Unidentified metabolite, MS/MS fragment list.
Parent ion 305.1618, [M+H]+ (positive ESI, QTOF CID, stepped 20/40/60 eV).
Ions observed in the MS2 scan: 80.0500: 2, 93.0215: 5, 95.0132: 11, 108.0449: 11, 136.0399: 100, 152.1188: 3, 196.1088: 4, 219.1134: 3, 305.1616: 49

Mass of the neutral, [M+H]+ basis: 305.1618 - 1.0073 = 304.1545 Da
Candidates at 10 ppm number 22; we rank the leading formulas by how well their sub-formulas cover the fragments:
C12H21FN4O4 -0.5 ppm, 100%
C15H20N4O3 +3.2 ppm, 100%
C10H21ClN8O +6.0 ppm, 100%
C9H21N8O2P +6.6 ppm, 100%
Result: C15H20N4O3 (+3.2 ppm, RDBE 8). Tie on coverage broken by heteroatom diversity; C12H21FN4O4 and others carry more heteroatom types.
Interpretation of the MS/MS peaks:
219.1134 C12H15N2O2+, loss of C3H6N2O
196.1088 C9H14N3O2+, loss of C6H7NO
152.1188 C8H14N3+, loss of C7H7NO3
136.0399 C7H6NO2+, loss of C8H15N3O
108.0449 C6H6NO+, loss of C9H15N3O2
Explained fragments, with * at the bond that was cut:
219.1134 *C1CCCN(C(=O)c2ccc(OC)nc2)C1
196.1088 *C(=O)N1CCCC(N2CCNC2=O)C1
136.0399 *C(=O)c1ccc(OC)nc1
108.0449 *c1ccc(OC)nc1
Solution: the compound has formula C15H20N4O3 and SMILES COc1ccc(C(=O)N2CCCC(N3CCNC3=O)C2)cn1.
